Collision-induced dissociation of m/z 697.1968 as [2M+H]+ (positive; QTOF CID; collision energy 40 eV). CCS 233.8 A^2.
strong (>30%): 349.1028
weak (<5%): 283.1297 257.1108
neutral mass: 348.0944
formula: C17H17FN2O3S
smiles: Cc1ccc(NC(=O)c2ccccc2F)cc1N1CCCS1(=O)=O
